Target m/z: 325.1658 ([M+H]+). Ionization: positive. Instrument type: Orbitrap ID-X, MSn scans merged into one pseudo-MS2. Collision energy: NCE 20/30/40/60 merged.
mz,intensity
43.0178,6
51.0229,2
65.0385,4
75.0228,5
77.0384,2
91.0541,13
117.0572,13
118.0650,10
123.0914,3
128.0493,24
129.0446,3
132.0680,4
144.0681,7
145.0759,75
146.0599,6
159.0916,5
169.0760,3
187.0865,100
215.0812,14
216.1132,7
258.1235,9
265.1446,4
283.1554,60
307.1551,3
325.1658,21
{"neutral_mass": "324.1586", "formula": "C18H20N4O2", "neutral_losses": "C2H2O (ketene) to 283.1554", "groups": "amide; benzene ring; indole", "smiles": "CC(=O)Nc1cccc2c1ccn2CC(=O)NCCn1cccc1"}
